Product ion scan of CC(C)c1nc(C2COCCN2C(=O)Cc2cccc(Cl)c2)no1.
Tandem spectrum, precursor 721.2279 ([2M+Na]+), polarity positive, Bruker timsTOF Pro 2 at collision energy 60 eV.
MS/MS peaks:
strong (>30%): 372.108 [C17H20ClN3NaO3+]
medium (5-30%): 86.061 [C4H8NO+] 135.053 [C5H8N2NaO+] 238.064 [C12H13ClNO2+]
weak (<5%): 131.070 217.016
CCS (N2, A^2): 255.9
